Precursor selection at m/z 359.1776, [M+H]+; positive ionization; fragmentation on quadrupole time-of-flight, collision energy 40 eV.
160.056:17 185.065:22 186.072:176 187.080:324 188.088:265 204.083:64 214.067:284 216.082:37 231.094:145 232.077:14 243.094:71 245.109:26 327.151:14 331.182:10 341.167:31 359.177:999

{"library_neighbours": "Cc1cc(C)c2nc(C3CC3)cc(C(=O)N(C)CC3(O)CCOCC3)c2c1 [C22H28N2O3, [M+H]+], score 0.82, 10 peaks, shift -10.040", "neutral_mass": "358.1693", "candidate_formulas": "C12H30N4O4S2 (-1.5 ppm), C20H23FN2O3 (+2.9 ppm), C16H22N8S (+4.2 ppm); 65 CHNOPSFCl formulas within 10 ppm", "formula": "C20H23FN2O3", "fragments": "341.167 C20H22FN2O2+, 243.094 C14H12FN2O+, 231.094 C13H12FN2O+, 216.082 C13H11FNO+, 214.067 C13H9FNO+, 188.088 C12H11FN+, 187.080 C12H10FN+, 186.072 C12H9FN+", "neutral_losses": "H2O (water) to 341.167", "smiles": "O=C(NCC1(CO)CCOCC1)c1cc(C2CC2)nc2ccc(F)cc12"}
